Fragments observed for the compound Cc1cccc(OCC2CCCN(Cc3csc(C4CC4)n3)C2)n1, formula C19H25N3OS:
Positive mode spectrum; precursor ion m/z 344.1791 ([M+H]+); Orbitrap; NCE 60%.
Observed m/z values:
68.0491; 4 "C4H6N+" | 70.9947; 19 | 138.0368; 100 "C7H8NS+" | 181.0791; 2 "C9H13N2S+" | 235.1264; 6 "C13H19N2S+"
